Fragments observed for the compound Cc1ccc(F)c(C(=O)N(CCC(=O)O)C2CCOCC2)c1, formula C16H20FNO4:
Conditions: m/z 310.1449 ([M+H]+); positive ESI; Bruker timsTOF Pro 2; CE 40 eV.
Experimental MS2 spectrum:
Tall [30-100%]: [137.040 [C8H6FO+]]
Medium [5-30%]: [109.045 [C7H6F+]]
CCS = 167.7
